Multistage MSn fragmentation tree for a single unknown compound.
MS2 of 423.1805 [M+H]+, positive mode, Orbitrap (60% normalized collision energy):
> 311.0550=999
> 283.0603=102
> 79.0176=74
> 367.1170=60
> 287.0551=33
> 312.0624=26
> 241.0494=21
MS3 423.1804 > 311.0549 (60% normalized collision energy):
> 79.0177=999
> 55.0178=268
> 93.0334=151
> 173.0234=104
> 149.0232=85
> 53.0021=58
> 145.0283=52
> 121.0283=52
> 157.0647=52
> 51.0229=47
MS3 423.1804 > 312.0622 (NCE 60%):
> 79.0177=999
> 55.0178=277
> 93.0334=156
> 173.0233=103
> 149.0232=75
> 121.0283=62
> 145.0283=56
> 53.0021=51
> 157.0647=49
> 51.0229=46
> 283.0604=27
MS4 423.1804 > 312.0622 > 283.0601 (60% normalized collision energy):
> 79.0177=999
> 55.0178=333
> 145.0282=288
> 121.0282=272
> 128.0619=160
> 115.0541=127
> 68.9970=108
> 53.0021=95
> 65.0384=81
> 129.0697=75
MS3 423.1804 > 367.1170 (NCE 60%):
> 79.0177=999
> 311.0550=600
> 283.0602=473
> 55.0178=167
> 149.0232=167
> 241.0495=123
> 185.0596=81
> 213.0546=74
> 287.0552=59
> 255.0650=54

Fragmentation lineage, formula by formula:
C25H27O6+ -(C8H16)-> C17H11O6+
C25H27O6+ -(C8H15)-> C17H12O6+ -(CHO)-> C16H11O5+
C25H27O6+ -(C4H8)-> C21H19O6+
{"formula": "C25H26O6", "smiles": "CC(C)=CCc1cc(-c2cc(=O)c3c(O)cc(O)c(CC=C(C)C)c3o2)cc(O)c1O", "name": "Epimedokoreanin B"}
